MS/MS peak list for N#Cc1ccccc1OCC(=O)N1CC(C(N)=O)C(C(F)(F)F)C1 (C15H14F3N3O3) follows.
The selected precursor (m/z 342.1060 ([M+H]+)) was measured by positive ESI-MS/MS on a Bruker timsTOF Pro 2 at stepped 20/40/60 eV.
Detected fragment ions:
102.034 471 C7H4N+
104.050 426 C7H6N+
132.045 771 C8H6NO+
160.040 468 C9H6NO2+
178.048 673 C7H7F3NO+
195.074 541 C7H10F3N2O+
206.043 911 C8H7F3NO2+
342.107 999 C15H15F3N3O3+
CCS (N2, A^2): 171.4
